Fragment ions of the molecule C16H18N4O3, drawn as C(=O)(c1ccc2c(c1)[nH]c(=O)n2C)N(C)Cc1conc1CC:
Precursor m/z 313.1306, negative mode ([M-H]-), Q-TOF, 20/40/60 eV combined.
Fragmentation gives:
strong (>30%): 313.1303 [C16H17N4O3-] 204.0775 [C10H10N3O2-] 147.0559 [C8H7N2O-]
medium (5-30%): 216.0782 [C11H10N3O2-] 171.0450 171.0409
weak (<5%): 229.0863 146.0472 [C8H6N2O-]
CCS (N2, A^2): 186.7
